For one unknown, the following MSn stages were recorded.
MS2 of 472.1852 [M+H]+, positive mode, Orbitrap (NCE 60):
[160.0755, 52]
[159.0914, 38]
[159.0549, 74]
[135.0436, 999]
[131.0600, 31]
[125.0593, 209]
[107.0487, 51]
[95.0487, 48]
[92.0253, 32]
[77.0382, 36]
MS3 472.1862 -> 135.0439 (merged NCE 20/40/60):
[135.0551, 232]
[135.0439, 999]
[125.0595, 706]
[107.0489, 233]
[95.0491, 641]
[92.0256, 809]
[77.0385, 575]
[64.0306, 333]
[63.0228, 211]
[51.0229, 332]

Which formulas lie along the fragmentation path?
C27H26N3O5+ -(C19H19N3O3)-> C8H7O2+
{"formula": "C27H25N3O5", "smiles": "COc1cccc(C(=O)N(C(=O)c2cccc(OC)c2)c2c(C)n(C)n(-c3ccccc3)c2=O)c1"}
